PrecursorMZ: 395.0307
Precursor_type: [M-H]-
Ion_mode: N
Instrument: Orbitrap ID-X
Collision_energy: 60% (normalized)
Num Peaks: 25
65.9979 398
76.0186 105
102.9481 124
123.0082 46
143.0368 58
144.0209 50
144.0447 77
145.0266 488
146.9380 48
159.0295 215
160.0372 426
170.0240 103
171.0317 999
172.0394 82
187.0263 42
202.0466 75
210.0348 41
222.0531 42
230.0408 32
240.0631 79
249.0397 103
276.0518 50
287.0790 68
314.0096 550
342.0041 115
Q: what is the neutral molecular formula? C17H11F3N2O4S. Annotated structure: O=S(=O)(Nc1cccc(C(F)(F)F)c1)c1ccc2c(c1)-c1oncc1CO2.
